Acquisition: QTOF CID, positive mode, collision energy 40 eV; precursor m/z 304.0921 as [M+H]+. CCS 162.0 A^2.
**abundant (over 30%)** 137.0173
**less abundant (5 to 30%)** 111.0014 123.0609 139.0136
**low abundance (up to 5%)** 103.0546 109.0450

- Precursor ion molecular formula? C15H15FN3OS+
- Propose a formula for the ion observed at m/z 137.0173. C6H5N2S+
- Provide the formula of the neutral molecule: C15H14FN3OS
- How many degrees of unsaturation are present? 10
- Functional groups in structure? amide, benzene ring, imidazole, thiazole, aryl fluoride
- Resolved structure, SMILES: O=C(CCc1ccccc1F)NCc1cn2ccsc2n1
